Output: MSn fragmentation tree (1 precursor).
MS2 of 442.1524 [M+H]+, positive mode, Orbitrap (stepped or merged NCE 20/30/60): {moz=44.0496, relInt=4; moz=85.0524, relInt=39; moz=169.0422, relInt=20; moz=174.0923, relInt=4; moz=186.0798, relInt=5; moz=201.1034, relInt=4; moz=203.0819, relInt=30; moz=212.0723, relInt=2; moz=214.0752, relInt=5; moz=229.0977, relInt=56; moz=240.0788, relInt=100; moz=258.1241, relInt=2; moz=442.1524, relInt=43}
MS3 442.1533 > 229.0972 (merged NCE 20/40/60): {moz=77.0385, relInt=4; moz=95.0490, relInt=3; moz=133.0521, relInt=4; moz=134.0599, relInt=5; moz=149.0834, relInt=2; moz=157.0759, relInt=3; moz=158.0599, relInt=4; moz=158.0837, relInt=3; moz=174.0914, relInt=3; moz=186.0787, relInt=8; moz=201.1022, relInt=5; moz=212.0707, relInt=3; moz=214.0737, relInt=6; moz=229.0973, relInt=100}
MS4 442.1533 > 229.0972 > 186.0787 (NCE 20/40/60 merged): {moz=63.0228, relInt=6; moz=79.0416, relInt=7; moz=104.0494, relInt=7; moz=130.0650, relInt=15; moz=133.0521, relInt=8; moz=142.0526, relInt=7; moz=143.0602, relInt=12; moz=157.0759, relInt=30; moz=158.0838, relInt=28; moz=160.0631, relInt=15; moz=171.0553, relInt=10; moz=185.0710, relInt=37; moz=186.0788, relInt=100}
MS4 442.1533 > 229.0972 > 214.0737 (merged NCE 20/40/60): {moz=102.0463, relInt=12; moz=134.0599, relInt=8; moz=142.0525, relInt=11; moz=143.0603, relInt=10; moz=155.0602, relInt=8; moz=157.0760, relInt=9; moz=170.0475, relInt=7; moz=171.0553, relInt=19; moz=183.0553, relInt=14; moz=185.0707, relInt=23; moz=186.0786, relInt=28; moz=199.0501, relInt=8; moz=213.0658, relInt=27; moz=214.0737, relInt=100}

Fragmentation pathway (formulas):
C23H25ClN3O4+ -(C10H12ClNO2)-> C13H13N2O2+ -(C2H3O)-> C11H10N2O+
C23H25ClN3O4+ -(C10H12ClNO2)-> C13H13N2O2+ -(CH3)-> C12H10N2O2+
formula: C23H24ClN3O4
smiles: COc1ccc(-c2ccc(=O)n(CCNC(=O)COc3cc(C)c(Cl)c(C)c3)n2)cc1
